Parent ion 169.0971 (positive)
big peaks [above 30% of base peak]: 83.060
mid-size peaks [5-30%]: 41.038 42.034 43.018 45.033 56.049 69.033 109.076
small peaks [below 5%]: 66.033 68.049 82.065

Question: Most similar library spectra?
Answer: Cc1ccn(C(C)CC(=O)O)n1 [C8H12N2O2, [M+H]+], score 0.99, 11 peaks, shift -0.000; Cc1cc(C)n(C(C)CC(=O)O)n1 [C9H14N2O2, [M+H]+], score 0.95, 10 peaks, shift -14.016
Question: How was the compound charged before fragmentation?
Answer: [M+H]+
Question: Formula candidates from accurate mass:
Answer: C8H12N2O2 (-0.3 ppm)
Question: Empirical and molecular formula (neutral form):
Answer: C8H12N2O2
Question: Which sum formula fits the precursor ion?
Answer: C8H13N2O2+
Question: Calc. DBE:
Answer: 4
Question: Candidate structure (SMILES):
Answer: Cc1ccn(CC(C)C(=O)O)n1
Question: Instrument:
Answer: Orbitrap ID-X
Question: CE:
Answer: NCE 60%
